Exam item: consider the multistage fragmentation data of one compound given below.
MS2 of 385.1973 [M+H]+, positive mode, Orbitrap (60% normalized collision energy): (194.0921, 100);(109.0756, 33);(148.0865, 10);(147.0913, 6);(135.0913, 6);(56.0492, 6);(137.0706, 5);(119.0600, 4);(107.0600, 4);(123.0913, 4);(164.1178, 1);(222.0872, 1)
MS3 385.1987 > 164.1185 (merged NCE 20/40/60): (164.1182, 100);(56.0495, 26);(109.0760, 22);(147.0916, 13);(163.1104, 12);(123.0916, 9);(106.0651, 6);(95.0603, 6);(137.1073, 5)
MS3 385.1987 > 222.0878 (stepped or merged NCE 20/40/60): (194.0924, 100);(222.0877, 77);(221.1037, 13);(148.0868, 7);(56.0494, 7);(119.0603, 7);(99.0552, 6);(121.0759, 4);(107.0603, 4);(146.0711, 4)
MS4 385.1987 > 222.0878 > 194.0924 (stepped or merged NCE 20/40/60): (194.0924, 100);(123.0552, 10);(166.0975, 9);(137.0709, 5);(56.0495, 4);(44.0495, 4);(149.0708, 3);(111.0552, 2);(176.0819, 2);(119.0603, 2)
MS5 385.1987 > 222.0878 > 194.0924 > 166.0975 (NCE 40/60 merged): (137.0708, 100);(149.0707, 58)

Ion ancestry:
C19H25N6O3+ -(C10H11N3O3)-> C9H14N3+
FORMULA	C19H24N6O3
SMILES	Cc1c(C2OCCC2NC(=O)c2cc(N3CCNC(=O)C3)ccn2)cnn1C
